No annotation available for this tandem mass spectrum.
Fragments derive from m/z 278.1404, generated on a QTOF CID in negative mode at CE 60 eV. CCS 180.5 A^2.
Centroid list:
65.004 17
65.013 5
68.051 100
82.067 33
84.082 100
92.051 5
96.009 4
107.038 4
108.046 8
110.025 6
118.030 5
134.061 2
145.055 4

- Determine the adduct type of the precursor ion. [M-H]-
- From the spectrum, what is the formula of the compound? C15H21NO4
- Can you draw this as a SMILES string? O=C(c1cc(C(=O)O)co1)N(C(C)C)C1CC(C)(C)C1
